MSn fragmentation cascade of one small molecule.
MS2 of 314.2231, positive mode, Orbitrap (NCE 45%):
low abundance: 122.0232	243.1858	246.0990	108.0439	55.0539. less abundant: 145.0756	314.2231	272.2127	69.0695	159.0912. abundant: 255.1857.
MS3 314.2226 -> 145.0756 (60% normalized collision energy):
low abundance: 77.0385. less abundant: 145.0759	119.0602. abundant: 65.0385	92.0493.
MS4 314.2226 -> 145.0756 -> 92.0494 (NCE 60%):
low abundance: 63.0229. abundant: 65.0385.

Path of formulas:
C19H28N3O+ -(C10H19NO)-> C9H9N2+ -(C3H3N)-> C6H6N+
1. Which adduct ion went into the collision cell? [M+H]+
2. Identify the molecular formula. C19H27N3O
3. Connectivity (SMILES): CC(=O)NCCc1nc2ccccc2n1CCC1CCCCC1
